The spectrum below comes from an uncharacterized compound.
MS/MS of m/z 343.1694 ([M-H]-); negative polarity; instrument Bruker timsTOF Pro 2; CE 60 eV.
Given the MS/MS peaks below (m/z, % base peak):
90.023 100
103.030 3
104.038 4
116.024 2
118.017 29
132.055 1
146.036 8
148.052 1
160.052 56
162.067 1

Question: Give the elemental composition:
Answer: C17H21FN6O
Question: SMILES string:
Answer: CN(CC1CC(F)CN1Cc1ccnn1C)C(=O)c1c[nH]c(C#N)c1
